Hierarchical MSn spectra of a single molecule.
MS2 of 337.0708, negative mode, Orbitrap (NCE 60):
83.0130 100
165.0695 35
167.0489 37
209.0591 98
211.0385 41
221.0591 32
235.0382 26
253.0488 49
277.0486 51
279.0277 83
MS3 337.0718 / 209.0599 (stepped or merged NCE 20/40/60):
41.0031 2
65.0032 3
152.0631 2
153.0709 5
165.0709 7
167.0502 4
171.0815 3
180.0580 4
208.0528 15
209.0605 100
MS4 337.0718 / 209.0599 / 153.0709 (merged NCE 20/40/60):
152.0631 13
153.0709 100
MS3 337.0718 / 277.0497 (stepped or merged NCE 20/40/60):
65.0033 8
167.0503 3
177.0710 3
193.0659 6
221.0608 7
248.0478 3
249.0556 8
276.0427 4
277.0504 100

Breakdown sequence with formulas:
C19H13O6-, minus C5H4O4 gives C14H9O2-, minus C2O2 gives C12H9-
C19H13O6-, minus C2H4O2 gives C17H9O4-
Which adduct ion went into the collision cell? [M-H]-. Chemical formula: C19H14O6. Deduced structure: CC(=O)c1c(O)c(C(C)=O)c2oc(=O)cc(-c3ccccc3)c2c1O.
